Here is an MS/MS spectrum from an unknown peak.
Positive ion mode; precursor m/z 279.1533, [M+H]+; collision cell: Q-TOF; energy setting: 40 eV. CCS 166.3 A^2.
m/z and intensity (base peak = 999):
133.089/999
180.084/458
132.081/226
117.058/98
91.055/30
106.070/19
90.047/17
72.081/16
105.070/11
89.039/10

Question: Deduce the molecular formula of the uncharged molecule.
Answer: C15H22N2OS
Question: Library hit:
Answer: 2-({3-[(methylsulfanyl)methyl]phenyl}amino)-1-(pyrrolidin-1-yl)propan-1-one
Question: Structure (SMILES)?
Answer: CSCc1cccc(NC(C)C(=O)N2CCCC2)c1
